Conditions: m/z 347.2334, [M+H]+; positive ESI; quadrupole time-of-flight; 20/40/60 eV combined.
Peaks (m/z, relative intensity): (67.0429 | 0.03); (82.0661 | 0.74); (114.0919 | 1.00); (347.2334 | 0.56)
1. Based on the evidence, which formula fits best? C20H30N2O3
2. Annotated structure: COC1CC(C(=O)N2CCC(O)(Cc3cccc(C)c3)CC2)N(C)C1
